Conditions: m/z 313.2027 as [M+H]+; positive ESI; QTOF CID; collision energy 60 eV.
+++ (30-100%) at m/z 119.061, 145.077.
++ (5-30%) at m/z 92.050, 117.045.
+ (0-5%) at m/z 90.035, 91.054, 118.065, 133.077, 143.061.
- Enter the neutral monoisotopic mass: 312.1950
- Give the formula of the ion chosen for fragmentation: C18H25N4O+
- Fragment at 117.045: C7H5N2+
- Which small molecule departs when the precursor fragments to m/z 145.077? C9H16N2O
- Chemical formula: C18H24N4O
- Rings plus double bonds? 9
- In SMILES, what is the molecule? Cc1cccc2nc(CN3CCC(C(=O)NC4CC4)CC3)cn12
